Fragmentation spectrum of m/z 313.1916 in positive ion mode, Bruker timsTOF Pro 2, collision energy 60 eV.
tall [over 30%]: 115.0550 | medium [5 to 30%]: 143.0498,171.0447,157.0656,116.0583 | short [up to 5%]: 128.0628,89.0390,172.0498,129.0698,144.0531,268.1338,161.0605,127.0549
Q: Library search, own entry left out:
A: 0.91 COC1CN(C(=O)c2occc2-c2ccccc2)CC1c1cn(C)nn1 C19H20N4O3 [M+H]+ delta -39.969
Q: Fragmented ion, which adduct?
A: [M+H]+
Q: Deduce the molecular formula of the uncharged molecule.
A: C19H24N2O2
Q: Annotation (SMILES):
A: CN(C)CC1CCCCN1C(=O)c1cccc(-c2ccoc2)c1
